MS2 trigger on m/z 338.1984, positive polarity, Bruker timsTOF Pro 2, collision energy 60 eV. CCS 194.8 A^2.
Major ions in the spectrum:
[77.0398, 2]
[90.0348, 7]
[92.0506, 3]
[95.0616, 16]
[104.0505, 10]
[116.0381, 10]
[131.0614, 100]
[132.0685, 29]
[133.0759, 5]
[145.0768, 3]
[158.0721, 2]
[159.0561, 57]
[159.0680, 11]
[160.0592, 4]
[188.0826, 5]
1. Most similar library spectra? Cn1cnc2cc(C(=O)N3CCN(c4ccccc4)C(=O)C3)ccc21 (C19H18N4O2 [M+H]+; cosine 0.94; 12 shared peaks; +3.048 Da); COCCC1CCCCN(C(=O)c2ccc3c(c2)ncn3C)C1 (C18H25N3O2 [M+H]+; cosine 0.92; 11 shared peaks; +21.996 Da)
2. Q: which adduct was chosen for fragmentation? [M+H]+
3. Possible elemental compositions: C11H25ClFN9 (+1.7 ppm), C19H23N5O (+2.6 ppm), C14H29FN3O3P (-5.7 ppm), C16H33ClNO2P (-7.8 ppm), C13H28ClN5O3 (+9.1 ppm); 22 CHNOPSFCl formulas within 10 ppm
4. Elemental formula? C19H23N5O
5. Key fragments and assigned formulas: 159.0561 C9H7N2O+; 131.0614 C8H7N2+; 95.0616 C5H7N2+
6. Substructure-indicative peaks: 77.0398 = phenyl
7. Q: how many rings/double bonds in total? 11
8. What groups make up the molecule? amide, benzene ring, pyrrolidine, imidazole, pyrazole
9. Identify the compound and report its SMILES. Cn1cc(C2CN(C(=O)c3ccc4c(c3)ncn4C)CC2(C)C)cn1
